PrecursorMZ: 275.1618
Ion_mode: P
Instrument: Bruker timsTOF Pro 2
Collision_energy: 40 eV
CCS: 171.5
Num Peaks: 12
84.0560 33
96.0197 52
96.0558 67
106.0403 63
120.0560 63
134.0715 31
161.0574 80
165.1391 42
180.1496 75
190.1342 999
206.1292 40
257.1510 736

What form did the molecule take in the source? [M+H]+
Formulas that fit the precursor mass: C13H18N6O (+1.1 ppm), C10H19FN6O2 (-3.0 ppm), C11H23N4O2P (-4.9 ppm), C8H18F4N6 (+5.9 ppm), C12H22N2O5 (+6.0 ppm); 14 CHNOPSFCl formulas within 10 ppm
State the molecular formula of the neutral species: C13H18N6O
Product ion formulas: 257.1510 C13H17N6+, 190.1342 C11H16N3+, 180.1496 C10H18N3+, 161.0574 C6H5N6+, 96.0558 C4H6N3+
Structural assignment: O=C(Nc1cc(C2CCCCCC2)[nH]n1)c1c[nH]nn1
Name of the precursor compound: N-(5-cycloheptyl-1H-pyrazol-3-yl)-1H-1,2,3-triazole-4-carboxamide
